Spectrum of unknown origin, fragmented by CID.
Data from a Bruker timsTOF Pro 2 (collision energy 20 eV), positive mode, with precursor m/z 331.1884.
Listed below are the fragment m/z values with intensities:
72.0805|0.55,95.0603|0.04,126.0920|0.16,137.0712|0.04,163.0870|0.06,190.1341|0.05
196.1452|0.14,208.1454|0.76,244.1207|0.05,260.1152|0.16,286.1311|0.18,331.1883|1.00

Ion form [M+H]+; neutral M computed as 331.1884 - 1.0073 = 330.1811.
Candidate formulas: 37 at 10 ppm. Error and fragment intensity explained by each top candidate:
C16H22N6O2 +2.1 ppm, 100%
C14H27N4O3P -2.9 ppm, 100%
C15H27ClN4O2 -3.4 ppm, 95%
Equal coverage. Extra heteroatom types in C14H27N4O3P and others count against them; C16H22N6O2 stands (+2.1 ppm, RDBE 9).
Product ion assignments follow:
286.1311 C14H16N5O2+, loss of dimethylamine or ethylamine (C2H7N)
260.1152 C12H14N5O2+, loss of C4H9N
208.1454 C11H18N3O+, loss of C5H5N3O
126.0920 C7H12NO+, loss of C9H11N5O
72.0805 C4H10N+, loss of C12H13N5O2
Candidate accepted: C1(c2cnn(C)c2)C(CNC(=O)c2cnccn2)OCCN1CC, C16H22N6O2.
